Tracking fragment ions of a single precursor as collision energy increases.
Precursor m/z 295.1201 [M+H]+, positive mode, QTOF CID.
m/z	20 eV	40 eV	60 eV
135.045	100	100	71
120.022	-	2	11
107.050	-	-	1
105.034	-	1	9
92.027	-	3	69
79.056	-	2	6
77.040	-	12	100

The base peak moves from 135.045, C8H7O2+, at the lowest energy to 77.040, C6H5+, at the highest.
Determine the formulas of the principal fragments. 135.045 C8H7O2+; 77.040 C6H5+
What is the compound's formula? C16H14N4O2
Please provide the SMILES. COc1ccccc1C(=O)Nc1ccccc1-c1nnc[nH]1
